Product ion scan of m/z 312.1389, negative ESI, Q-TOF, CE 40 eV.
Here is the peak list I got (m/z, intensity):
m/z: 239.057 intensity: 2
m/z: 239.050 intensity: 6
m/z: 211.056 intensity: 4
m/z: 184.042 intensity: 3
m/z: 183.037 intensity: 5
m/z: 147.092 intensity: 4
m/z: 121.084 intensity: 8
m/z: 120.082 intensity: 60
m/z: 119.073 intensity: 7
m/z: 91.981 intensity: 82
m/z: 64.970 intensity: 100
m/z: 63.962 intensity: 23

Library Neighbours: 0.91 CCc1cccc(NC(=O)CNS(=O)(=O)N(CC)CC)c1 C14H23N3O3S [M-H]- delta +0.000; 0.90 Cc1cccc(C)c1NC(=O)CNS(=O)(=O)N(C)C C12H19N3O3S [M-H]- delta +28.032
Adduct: [M-H]-
Neutral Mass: 313.1460
Formula: C14H23N3O3S
Fragments: 239.050 C10H11N2O3S-; 120.082 C8H10N-; 91.981 CH2NO2S-; 64.970 HO2S-; 63.962 O2S-
Smiles: CCc1cccc(NC(=O)CNS(=O)(=O)N(C)C(C)C)c1
Name: N-(3-ethylphenyl)-2-{[methyl(propan-2-yl)sulfamoyl]amino}acetamide
